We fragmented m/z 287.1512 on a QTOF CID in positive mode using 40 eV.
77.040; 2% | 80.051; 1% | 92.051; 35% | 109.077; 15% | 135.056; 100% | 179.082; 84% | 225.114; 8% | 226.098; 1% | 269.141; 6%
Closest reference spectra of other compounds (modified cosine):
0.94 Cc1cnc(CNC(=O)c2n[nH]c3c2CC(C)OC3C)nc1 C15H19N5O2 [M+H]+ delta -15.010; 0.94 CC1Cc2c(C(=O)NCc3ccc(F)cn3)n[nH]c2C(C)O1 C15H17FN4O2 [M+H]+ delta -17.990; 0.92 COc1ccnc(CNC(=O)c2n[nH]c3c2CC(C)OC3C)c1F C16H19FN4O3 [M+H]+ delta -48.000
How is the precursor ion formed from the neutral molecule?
[M+H]+
Which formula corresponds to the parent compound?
C15H18N4O2
Annotated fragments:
179.082 C9H11N2O2+; 135.056 C7H7N2O+; 92.051 C6H6N+
RDB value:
9
What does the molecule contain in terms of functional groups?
amide; pyridine; pyrazole
Annotated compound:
rac-(5R,7S)-5,7-dimethyl-N-[(pyridin-2-yl)methyl]-1H,4H,5H,7H-pyrano[3,4-c]pyrazole-3-carboxamide
Structure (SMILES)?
CC1Cc2c(C(=O)NCc3ccccn3)n[nH]c2C(C)O1
